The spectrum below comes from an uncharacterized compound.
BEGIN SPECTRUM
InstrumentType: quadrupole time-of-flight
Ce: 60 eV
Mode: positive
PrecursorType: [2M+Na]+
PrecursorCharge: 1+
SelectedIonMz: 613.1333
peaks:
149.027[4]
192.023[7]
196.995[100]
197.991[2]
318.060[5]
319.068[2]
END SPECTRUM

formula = C14H17NO2S2
groups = methoxy, benzene ring, thiazole
smiles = CCc1nc(CS(=O)Cc2cccc(OC)c2)cs1
